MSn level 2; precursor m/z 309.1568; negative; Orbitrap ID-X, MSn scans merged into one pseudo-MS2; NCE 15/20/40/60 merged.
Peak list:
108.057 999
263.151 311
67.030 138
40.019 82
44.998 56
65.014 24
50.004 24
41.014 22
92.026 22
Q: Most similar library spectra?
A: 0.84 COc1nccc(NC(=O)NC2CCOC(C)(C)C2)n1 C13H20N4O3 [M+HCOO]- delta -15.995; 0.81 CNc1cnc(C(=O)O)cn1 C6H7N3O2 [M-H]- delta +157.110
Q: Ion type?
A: [M+HCOO]-
Q: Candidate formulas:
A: C13H20N4O2 (-0.1 ppm), C13H28OS2 (+1.7 ppm), C12H24O6 (+5.0 ppm); 5 CHNOPSFCl formulas within 5 ppm
Q: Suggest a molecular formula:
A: C13H20N4O2
Q: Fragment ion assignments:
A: 263.151 C13H19N4O2-; 108.057 C5H6N3-; 67.030 C3H3N2-
Q: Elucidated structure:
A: Cc1nccc(NC(=O)NC(C)C2CCOCC2)n1
Q: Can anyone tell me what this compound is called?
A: 3-(2-methylpyrimidin-4-yl)-1-[1-(oxan-4-yl)ethyl]urea
